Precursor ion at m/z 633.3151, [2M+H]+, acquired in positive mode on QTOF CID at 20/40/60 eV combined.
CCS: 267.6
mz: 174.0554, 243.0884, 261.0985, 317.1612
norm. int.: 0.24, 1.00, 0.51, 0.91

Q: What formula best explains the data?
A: C16H20N4O3
Q: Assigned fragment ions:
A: 317.1612 C16H21N4O3+, 261.0985 C12H13N4O3+, 243.0884 C12H11N4O2+, 174.0554 C10H8NO2+
Q: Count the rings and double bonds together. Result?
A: 9
Q: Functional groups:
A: carboxylic acid, amide, benzene ring
Q: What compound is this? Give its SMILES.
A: Cc1cc(C)c(C(=O)O)cc1NC(=O)c1ncn(C(C)(C)C)n1
Q: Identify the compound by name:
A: 5-(1-tert-butyl-1H-1,2,4-triazole-3-amido)-2,4-dimethylbenzoic acid
